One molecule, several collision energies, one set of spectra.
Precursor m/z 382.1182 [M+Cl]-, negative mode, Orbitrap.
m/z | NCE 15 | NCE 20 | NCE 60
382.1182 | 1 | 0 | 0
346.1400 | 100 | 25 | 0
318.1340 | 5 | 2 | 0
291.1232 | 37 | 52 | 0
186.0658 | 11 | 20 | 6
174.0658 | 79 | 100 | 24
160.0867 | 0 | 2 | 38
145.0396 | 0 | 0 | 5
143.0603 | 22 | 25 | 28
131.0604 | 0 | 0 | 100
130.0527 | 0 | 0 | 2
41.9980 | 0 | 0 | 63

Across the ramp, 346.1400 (C18H16N7O-) is the base peak at the low end and 131.0604 (C8H7N2-) at the high end.
Fragments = 346.1400 C18H16N7O-; 160.0867 C9H10N3-; 143.0603 C9H7N2-; 131.0604 C8H7N2-; 41.9980 CNO-
Formula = C18H17N7O
Smiles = C(C(=O)NCCc1nc2ccccc2[nH]1)(c1ccccc1)n1cnnn1
